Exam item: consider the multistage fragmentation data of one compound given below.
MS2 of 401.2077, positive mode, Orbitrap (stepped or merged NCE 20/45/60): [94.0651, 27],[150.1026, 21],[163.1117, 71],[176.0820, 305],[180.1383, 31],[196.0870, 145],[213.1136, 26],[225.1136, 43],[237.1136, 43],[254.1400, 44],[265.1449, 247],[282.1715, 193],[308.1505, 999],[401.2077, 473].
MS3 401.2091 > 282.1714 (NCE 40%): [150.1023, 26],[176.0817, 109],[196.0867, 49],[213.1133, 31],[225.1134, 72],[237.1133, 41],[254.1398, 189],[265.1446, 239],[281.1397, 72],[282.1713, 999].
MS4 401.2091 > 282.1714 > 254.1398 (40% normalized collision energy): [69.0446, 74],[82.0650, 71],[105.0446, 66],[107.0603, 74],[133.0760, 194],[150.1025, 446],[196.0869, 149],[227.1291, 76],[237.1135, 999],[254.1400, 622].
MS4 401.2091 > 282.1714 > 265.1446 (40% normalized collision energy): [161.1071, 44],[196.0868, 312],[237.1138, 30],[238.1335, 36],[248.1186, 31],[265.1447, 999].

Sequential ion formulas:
C23H25N6O+ -(C7H5NO)-> C16H20N5+ -(C2H4)-> C14H16N5+
C23H25N6O+ -(C7H5NO)-> C16H20N5+ -(H3N)-> C16H17N4+
1. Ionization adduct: [M+H]+
2. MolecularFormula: C23H24N6O
3. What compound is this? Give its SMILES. O=C(Nc1ccccc1)N1CCC(Nc2nc(-c3cccnc3)nc3c2CCC3)C1
